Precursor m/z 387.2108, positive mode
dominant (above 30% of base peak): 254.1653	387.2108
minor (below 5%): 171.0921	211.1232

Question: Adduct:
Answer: [M+H]+
Question: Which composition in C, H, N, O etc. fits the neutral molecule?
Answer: C20H24F2N6
Question: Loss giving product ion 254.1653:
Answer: C4H5F2N3
Question: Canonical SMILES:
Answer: c1(-n2ncc3c2CC(C)(C)CN(Cc2ncnn2CC(F)F)C3)ccccc1
Question: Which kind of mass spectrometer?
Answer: Bruker timsTOF Pro 2
Question: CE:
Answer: 20 eV
Question: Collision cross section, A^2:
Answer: 192.8
